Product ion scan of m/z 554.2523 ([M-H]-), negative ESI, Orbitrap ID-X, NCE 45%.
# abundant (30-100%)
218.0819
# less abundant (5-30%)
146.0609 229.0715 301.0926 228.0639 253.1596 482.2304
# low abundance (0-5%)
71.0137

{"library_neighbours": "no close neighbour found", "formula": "C32H36F3NO4", "name": "Adomeglivant", "smiles": "Cc1cc(OC(CCC(F)(F)F)c2ccc(C(=O)NCCC(=O)O)cc2)cc(C)c1-c1ccc(C(C)(C)C)cc1"}
